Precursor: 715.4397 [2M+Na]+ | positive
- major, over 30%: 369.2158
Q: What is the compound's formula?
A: C20H30N2O3
Q: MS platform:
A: Bruker timsTOF Pro 2
Q: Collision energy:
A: 40 eV
Q: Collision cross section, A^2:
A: 270.3
